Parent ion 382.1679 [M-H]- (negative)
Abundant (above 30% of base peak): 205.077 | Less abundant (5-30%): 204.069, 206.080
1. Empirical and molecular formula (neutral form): C23H21N5O
2. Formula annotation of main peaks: 205.077 C14H9N2-; 204.069 C14H8N2-
3. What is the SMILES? c12ccccc1c(C(=O)NCc1cc(C3CC3)nn1C)cc(-c1ccncc1)n2
4. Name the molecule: N-[(3-cyclopropyl-1-methyl-1H-pyrazol-5-yl)methyl]-2-(pyridin-4-yl)quinoline-4-carboxamide
5. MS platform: Bruker timsTOF Pro 2
6. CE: 40 eV
7. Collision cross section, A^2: 211.0
